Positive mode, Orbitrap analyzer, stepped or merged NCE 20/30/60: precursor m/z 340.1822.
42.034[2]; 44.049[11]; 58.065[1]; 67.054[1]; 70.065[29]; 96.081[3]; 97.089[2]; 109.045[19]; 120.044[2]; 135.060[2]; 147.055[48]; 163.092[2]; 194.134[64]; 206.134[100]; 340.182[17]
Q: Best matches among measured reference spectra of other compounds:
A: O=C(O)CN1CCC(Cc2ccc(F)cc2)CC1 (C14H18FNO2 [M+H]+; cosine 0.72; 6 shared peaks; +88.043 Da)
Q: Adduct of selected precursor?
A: [M+H]+
Q: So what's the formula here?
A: C20H22FN3O
Q: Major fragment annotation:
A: 206.134 C13H17FN+, 194.134 C12H17FN+, 147.055 C8H7N2O+, 109.045 C7H6F+, 70.065 C4H8N+, 44.049 C2H6N+
Q: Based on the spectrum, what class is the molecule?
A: Organoheterocyclic compounds > Piperidines > Benzylpiperidines
Q: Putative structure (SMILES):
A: Oc1ccc2nc(CN3CCC(Cc4ccccc4F)CC3)[nH]c2c1
